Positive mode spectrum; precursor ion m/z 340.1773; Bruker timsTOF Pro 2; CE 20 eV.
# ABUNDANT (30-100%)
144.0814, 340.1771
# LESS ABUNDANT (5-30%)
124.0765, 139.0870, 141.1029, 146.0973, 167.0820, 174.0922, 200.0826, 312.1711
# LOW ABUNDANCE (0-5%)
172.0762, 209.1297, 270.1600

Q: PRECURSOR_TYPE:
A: [M+H]+
Q: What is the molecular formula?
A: C18H21N5O2
Q: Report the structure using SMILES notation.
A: c1(C)c(CC(=O)N2CCCC3C(=O)NCC32)nnn1-c1ccccc1
Q: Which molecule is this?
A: (4aR,7aS)-1-[2-(5-methyl-1-phenyl-1H-1,2,3-triazol-4-yl)acetyl]-octahydro-1H-pyrrolo[3,4-b]pyridin-5-one
